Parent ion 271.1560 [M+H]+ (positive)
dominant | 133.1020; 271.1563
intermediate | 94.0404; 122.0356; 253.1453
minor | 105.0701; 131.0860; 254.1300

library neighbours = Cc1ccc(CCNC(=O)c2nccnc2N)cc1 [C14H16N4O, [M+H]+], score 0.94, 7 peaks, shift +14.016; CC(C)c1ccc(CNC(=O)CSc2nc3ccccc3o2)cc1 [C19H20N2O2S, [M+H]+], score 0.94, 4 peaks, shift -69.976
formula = C15H18N4O
neutral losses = H2O (water) to 253.1453
smiles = Cc1cc(C)cc(CCNC(=O)c2nccnc2N)c1
instrument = Bruker timsTOF Pro 2
collision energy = 20 eV
ccs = 169.9
